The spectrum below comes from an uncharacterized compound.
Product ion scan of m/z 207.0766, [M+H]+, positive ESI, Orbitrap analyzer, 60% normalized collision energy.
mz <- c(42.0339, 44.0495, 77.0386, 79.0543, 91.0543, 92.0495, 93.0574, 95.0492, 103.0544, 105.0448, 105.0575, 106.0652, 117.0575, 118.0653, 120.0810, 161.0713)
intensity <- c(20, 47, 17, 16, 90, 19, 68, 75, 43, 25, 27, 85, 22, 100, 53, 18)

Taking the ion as [M+H]+, the neutral mass is 207.0766 - 1.0073 = 206.0693 Da.
My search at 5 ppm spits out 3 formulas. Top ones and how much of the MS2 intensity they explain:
C10H10N2O3 +0.9 ppm, 100%
C8H12F2N2S +1.9 ppm, 61%
C7H11FN2O4 -4.7 ppm, 31%
Under C10H10N2O3, m/z 95.0492 reads as C6H7O+; under C8H12F2N2S it has no valid formula.
With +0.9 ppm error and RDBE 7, C10H10N2O3 fits the fragments better than the alternatives.
Key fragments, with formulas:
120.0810 C8H10N+, loss of C2HNO3
118.0653 C8H8N+, loss of C2H3NO3
106.0652 C7H8N+, loss of C3H3NO3
95.0492 C6H7O+, loss of C4H4N2O2
93.0574 C6H7N+, loss of C4H4NO3
Our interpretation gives 4-(2-oxoimidazolidin-1-yl)benzoic acid (C10H10N2O3): O=C(O)c1ccc(N2CCNC2=O)cc1
